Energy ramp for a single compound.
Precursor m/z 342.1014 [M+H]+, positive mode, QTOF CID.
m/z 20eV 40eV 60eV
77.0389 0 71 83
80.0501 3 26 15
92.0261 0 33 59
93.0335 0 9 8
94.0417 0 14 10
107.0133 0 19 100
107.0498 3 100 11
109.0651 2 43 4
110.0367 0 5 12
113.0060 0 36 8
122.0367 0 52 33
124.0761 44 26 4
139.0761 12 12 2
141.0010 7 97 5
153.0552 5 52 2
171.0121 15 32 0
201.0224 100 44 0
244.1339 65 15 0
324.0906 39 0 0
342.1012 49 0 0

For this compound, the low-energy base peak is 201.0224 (C8H9O4S+) and the high-energy base peak is 107.0133 (C6H3O2+).
Q: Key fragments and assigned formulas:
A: 324.0906 C15H18NO5S+, 201.0224 C8H9O4S+, 171.0121 C7H7O3S+, 141.0010 C6H5O2S+, 139.0761 C8H11O2+, 124.0761 C7H10NO+, 122.0367 C7H6O2+, 110.0367 C6H6O2+
Q: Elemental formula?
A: C15H19NO6S
Q: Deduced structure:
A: COc1cccc(OC)c1S(=O)(=O)N1C2CCC1C(C(=O)O)C2
Q: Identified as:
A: 7-(2,6-dimethoxybenzenesulfonyl)-7-azabicyclo[2.2.1]heptane-2-carboxylic acid
